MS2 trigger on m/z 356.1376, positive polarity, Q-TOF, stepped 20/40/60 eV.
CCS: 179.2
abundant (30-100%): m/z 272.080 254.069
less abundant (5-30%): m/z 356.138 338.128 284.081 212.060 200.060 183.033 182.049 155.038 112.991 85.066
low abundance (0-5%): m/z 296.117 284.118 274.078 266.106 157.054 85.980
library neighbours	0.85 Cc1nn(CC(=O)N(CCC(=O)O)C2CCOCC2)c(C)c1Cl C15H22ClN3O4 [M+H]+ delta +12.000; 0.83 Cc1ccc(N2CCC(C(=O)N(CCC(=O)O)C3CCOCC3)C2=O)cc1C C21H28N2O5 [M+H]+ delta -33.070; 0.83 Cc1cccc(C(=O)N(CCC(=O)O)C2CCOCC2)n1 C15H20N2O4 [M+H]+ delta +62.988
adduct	[M+H]+
formula	C16H22ClN3O4
smiles	OC(=O)CCN(C(=O)c1nc(C(C)C)ncc1Cl)C1CCOCC1
